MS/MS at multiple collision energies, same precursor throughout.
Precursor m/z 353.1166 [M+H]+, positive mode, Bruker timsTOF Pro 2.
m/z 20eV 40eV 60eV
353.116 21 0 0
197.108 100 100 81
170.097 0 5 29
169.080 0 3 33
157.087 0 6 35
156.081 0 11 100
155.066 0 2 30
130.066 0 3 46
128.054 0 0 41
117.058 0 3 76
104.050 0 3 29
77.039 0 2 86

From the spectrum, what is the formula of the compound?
C19H17ClN4O
What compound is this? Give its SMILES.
n1c(CNC(=O)c2cc(Cl)ccn2)c2c(n1-c1ccccc1)CCC2
Annotated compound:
4-chloro-N-({1-phenyl-1H,4H,5H,6H-cyclopenta[c]pyrazol-3-yl}methyl)pyridine-2-carboxamide
